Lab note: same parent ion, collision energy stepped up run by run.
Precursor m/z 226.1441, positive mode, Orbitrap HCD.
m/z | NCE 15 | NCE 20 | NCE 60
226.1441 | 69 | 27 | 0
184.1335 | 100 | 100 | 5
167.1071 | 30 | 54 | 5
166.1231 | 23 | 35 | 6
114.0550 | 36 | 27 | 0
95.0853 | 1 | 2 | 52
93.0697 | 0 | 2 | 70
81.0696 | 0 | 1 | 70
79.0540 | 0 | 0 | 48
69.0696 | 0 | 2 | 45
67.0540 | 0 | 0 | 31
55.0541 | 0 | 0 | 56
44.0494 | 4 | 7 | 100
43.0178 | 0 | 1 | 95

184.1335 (C10H18NO2+) rules the low-energy spectrum, and 44.0494 (C2H6N+) rules the high-energy one.
What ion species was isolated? [M+H-H2O]+. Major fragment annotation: 184.1335 C10H18NO2+; 167.1071 C10H15O2+; 166.1231 C10H16NO+; 114.0550 C5H8NO2+; 95.0853 C7H11+; 93.0697 C7H9+; 81.0696 C6H9+; 79.0540 C6H7+. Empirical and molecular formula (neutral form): C12H21NO4. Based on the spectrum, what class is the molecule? Lipids and lipid-like molecules > Fatty Acyls > Fatty acids and conjugates. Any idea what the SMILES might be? C(=O)(CCCCC(C)C(=O)O)C(C)NC(C)=O.
